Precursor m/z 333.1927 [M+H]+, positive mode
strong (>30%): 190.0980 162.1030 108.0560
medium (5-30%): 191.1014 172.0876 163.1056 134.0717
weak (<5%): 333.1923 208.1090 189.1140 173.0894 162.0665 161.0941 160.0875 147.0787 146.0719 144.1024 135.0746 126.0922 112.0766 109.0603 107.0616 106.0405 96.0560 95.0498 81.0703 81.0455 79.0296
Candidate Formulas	C17H24N4O3 (+1.8 ppm), C17H32O2S2 (+3.2 ppm), C17H24F4N2 (-6.4 ppm), C13H20N10O (+9.8 ppm); 26 CHNOPSFCl formulas within 10 ppm
Formula	C17H24N4O3
Fragments	190.0980 C10H12N3O+, 189.1140 C10H13N4+, 172.0876 C10H10N3+, 162.1030 C9H12N3+, 160.0875 C9H10N3+, 134.0717 C7H8N3+, 108.0560 C5H6N3+, 81.0703 C6H9+
Smiles	O=C(O)C1CCCC(NC(=O)C2CCN(c3cnccn3)CC2)C1
Name	3-[1-(pyrazin-2-yl)piperidine-4-amido]cyclohexane-1-carboxylic acid
Instrument	Bruker timsTOF Pro 2
Collision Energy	40 eV
Ccs	180.1
